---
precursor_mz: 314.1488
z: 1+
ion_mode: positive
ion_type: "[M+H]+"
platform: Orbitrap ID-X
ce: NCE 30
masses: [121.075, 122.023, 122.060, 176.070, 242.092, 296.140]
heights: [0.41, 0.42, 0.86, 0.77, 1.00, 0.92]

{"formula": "C17H19N3O3", "smiles": "O=C(NCC(O)c1ccccn1)c1ccnc(OCC2CC2)c1"}
